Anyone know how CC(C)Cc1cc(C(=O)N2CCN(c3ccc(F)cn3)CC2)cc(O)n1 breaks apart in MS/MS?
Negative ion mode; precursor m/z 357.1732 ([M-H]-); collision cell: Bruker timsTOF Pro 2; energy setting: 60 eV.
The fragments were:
107.0377:15 108.0456:47[C6H6NO-] 111.0360:26[C5H4FN2-] 121.0522:14 122.0973:100[C8H12N-] 134.0603:20[C8H8NO-] 135.0357:7[C7H4FN2-] 137.0517:14[C7H6FN2-] 150.0923:96[C9H12NO-] 161.0359:6[C8H5N2O2-] 174.0439:5[C9H6N2O2-] 177.0668:9[C9H9N2O2-] 201.0457:6 203.0610:6 203.0828:7[C11H11N2O2-] 219.1140:8[C12H15N2O2-]
Collision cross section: 198.9
